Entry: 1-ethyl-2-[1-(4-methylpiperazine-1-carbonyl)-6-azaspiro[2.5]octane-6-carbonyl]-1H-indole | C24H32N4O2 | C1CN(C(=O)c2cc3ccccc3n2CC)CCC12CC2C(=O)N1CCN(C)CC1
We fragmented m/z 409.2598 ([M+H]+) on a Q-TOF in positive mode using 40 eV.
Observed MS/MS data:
mz,intensity,formula
99.092,2,C5H11N2+
101.108,14,C5H13N2+
121.065,2,C8H9O+
127.087,3,C6H11N2O+
144.081,4,C10H10N+
154.066,6,C11H8N+
172.077,100,C11H10NO+
264.171,7,C14H22N3O2+
CCS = 194.2
